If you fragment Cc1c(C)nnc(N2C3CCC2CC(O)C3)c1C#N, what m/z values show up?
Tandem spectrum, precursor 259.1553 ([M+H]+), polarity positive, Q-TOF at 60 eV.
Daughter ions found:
# Tall (>30%)
77.039,91.055,105.045,132.056,149.083,173.083
# Medium (5-30%)
80.050,91.029,93.044,94.065,117.045,119.061,134.072,146.073,148.087,161.082
Collision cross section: 160.2
